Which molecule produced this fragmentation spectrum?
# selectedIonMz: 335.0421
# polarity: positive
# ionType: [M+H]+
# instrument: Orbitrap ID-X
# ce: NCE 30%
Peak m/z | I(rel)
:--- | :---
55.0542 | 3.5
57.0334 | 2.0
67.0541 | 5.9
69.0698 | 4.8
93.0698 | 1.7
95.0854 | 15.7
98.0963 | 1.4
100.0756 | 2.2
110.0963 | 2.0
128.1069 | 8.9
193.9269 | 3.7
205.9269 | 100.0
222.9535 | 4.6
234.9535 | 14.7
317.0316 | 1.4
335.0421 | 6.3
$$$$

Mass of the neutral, [M+H]+ basis: 335.0421 - 1.0073 = 334.0348 Da
Allowing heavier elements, C12H19BrN2O2S fits at -0.7 ppm (RDBE 4).
Can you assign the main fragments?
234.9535 C6H8BrN2OS+, loss of C6H12O
205.9269 C5H5BrNOS+, loss of C7H15NO
128.1069 C7H14NO+, loss of C5H6BrNOS
95.0854 C7H11+, loss of C5H9BrN2O2S
67.0541 C5H7+, loss of C7H13BrN2O2S
Q: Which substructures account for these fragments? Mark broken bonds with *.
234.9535 *CNCc1snc(OC)c1Br
205.9269 *Cc1snc(OC)c1Br
128.1069 *NCC(CO)CC1CC1
95.0854 *CC(C*)CC1CC1
Solution: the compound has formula C12H19BrN2O2S and SMILES COc1nsc(CNCC(CO)CC2CC2)c1Br.
